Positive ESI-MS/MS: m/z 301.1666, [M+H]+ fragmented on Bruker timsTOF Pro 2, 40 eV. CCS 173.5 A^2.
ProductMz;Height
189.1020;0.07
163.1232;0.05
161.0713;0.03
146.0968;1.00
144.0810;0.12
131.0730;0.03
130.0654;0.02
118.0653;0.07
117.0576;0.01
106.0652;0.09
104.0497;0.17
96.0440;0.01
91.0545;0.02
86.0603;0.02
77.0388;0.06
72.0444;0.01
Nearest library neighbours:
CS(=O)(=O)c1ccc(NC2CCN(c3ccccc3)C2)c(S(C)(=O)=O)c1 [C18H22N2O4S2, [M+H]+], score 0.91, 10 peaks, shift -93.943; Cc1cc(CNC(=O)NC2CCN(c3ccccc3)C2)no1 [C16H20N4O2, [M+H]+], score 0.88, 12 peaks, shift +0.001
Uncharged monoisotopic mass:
300.1586
What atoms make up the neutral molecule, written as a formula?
C16H20N4O2
Which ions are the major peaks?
189.1020 C11H13N2O+; 163.1232 C10H15N2+; 146.0968 C10H12N+; 144.0810 C10H10N+; 118.0653 C8H8N+; 106.0652 C7H8N+; 104.0497 C7H6N+; 77.0388 C6H5+
Total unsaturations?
9
Any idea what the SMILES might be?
Cc1noc(C)c1NC(=O)NC1CCN(c2ccccc2)C1
